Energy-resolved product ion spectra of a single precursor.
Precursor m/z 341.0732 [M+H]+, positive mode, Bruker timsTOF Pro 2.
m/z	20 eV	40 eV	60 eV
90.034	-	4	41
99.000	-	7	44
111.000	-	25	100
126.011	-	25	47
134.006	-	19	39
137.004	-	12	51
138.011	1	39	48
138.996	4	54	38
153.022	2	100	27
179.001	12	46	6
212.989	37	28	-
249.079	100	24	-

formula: C15H17ClN2O3S
smiles: CCCCC(Sc1nnc(-c2ccccc2Cl)o1)C(=O)OC
